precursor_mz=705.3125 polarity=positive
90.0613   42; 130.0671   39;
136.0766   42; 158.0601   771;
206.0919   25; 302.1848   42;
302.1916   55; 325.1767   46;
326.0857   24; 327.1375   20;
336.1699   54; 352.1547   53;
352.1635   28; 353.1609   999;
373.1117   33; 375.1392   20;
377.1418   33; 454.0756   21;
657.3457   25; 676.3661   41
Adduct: [2M+H]+
Formula: C19H20N4O3
Fragments: 353.1609 C19H21N4O3+; 158.0601 C10H8NO+; 136.0766 C8H10NO+
Smiles: Cc1nnc(C23COCC2CN(C(=O)c2cc4ccccc4n2C)C3)o1
Instrument: Bruker timsTOF Pro 2
Collision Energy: stepped 20/40/60 eV
Ccs: 252.1
